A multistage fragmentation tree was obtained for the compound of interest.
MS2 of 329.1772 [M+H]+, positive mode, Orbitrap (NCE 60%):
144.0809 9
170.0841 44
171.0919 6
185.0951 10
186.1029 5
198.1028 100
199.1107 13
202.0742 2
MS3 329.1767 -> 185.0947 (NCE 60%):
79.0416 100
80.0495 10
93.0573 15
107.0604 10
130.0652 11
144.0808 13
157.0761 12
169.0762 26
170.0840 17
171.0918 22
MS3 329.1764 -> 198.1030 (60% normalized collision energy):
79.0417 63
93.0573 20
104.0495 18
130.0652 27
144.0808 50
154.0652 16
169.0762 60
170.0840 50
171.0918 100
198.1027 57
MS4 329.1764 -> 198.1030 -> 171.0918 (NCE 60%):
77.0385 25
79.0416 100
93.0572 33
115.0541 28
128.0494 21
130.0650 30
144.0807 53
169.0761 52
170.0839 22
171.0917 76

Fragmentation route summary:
C21H21N4+ -(C10H10N)-> C11H11N3+
C21H21N4+ -(C9H9N)-> C12H12N3+ -(CHN)-> C11H11N2+
Composition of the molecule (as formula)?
C21H20N4
Best-matching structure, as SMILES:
c1ccc2c(CCNc3ccc(Nc4ccncc4)cc3)c[nH]c2c1
What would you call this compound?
Serdemetan
